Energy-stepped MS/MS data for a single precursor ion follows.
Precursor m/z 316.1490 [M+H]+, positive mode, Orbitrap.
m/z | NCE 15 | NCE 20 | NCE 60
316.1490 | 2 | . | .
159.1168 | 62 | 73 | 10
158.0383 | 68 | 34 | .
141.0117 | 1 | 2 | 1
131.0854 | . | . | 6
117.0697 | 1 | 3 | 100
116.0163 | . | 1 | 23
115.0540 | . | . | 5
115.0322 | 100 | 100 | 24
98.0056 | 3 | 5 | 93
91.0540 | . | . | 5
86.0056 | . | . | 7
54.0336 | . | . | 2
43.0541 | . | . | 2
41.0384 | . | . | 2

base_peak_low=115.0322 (C4H7N2S+); base_peak_high=117.0697 (C9H9+)
Identify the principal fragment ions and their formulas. 159.1168 C12H15+, 158.0383 C5H8N3OS+, 117.0697 C9H9+, 115.0322 C4H7N2S+, 98.0056 C4H4NS+
Candidate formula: C17H21N3OS
Annotated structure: CC1(C)CCC(NC(=O)NCc2nccs2)c2ccccc21
